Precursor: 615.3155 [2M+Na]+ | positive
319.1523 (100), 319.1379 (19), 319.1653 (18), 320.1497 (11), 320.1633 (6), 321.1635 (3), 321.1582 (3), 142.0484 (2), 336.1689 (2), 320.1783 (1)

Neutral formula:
C17H20N4O
Peak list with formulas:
319.1523 C17H20N4NaO+
MS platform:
Bruker timsTOF Pro 2
Which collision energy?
20/40/60 eV combined
Collision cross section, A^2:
258.4
